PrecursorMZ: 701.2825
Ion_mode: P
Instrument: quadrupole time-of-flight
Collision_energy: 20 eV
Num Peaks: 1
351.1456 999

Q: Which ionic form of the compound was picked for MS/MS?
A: [2M+H]+
Q: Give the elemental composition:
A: C19H18N4O3
Q: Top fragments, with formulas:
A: 351.1456 C19H19N4O3+
